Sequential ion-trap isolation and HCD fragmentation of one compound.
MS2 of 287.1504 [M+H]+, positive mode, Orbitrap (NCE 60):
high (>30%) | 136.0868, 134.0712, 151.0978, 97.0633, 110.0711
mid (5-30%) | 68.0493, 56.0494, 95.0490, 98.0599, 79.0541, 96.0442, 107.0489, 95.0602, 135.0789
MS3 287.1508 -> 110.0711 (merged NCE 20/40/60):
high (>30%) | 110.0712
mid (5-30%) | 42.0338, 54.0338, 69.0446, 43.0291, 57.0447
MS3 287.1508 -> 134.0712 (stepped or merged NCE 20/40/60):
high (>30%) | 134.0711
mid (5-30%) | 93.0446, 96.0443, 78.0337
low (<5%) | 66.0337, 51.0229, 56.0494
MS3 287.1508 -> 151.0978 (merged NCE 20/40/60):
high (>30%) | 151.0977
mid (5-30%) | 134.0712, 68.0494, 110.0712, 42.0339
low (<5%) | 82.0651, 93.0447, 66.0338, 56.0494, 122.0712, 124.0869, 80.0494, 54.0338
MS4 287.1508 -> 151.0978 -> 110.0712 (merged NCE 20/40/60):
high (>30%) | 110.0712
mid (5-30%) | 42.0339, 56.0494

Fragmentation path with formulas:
C15H19N4O2+ -(C10H11NO2)-> C5H8N3+
C15H19N4O2+ -(C8H11NO2)-> C7H8N3+
C15H19N4O2+ -(C8H8O2)-> C7H11N4+ -(C2H3N)-> C5H8N3+
What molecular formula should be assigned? C15H18N4O2
Structural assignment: c1cccc(OCC(=O)NC2CCc3nc(C)nn3C2)c1
